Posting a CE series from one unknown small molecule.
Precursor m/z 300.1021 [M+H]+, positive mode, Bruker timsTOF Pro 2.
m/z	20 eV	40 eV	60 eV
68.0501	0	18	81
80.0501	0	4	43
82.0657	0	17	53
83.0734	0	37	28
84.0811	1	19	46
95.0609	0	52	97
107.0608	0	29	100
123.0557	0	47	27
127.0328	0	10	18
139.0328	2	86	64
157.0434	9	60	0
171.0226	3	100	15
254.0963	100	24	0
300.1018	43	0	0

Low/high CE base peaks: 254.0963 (C11H16N3O2S+) / 107.0608 (C6H7N2+).
1. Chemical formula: C12H17N3O4S
2. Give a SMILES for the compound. O=C(O)C1CCCCN1S(=O)(=O)c1cnc2n1CCC2
